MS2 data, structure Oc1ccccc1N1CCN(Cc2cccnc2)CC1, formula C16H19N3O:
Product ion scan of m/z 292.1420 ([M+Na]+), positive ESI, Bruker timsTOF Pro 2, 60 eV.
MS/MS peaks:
S > 30 %: 109.077 [C6H9N2+]
M 5–30 %: 68.050 [C4H6N+] 82.065 [C5H8N+] 80.050 [C5H6N+] 79.055 [C6H7+] 70.065 [C4H8N+] 77.039 [C6H5+]
W ≤ 5 %: 81.070 92.050 [C6H6N+]
Ion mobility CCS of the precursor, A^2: 163.1
